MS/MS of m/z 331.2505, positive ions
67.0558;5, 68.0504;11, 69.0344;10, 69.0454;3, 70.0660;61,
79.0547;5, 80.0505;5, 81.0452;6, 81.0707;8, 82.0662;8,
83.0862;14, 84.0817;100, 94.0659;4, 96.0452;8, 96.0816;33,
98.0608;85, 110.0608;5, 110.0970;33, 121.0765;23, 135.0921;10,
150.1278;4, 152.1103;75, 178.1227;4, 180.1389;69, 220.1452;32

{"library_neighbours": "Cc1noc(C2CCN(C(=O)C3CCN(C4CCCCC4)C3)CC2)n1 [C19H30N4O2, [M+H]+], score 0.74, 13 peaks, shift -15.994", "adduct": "[M+H]+", "formula": "C19H30N4O", "precursor_ion": "C19H31N4O+", "fragments": "180.1389 C11H18NO+, 110.0970 C7H12N+, 98.0608 C5H8NO+, 84.0817 C5H10N+, 70.0660 C4H8N+", "name": "1-(1-cyclohexylpyrrolidine-3-carbonyl)-4-(1H-pyrazol-1-yl)piperidine", "smiles": "O=C(C1CCN(C2CCCCC2)C1)N1CCC(n2cccn2)CC1", "instrument": "Bruker timsTOF Pro 2", "collision_energy": "60 eV", "ccs": "186.2"}
